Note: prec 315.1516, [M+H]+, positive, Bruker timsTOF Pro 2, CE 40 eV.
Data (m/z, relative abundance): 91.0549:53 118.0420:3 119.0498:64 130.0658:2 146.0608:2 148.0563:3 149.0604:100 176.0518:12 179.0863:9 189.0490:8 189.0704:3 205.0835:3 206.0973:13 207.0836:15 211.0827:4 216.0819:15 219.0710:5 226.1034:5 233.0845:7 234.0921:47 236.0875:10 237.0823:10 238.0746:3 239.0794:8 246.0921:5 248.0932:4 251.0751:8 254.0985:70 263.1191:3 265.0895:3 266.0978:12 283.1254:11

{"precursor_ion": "C18H20FN2O2+", "formula": "C18H19FN2O2", "rdbe": "10", "smiles": "COCc1ccccc1C(=O)Nc1ccc2c(c1F)CCNC2"}
